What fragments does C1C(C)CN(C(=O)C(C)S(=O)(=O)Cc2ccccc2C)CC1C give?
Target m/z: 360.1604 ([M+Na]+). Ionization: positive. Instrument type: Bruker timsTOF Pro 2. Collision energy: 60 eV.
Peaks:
Dominant [>30%]:
77.038,105.070
Intermediate [5-30%]:
79.054
Minor [<5%]:
91.055,103.055,112.113,176.113
Collision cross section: 185.6
